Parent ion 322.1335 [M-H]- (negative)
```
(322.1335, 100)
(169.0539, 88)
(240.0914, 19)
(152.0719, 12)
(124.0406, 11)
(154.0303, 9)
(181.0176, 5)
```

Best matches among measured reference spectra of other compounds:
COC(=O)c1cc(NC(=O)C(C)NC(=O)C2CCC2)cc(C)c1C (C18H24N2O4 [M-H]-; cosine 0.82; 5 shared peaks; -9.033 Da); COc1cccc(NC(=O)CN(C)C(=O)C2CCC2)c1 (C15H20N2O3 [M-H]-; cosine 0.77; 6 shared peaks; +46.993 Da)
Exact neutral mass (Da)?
323.1401
Which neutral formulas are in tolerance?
C13H25NO6S (+1.6 ppm), C16H22ClN3O2 (+2.2 ppm), C14H21ClF3N3 (+9.8 ppm); 36 CHNOPSFCl formulas within 10 ppm
Formula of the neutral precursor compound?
C16H22ClN3O2
Detected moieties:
amide, aniline nitrogen, benzene ring, aryl chloride
Please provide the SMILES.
C(C)(NC(=O)C1CCC1)C(=O)Nc1cc(Cl)ccc1N(C)C
MS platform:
Bruker timsTOF Pro 2
Energy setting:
stepped 20/40/60 eV
CCS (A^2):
181.6
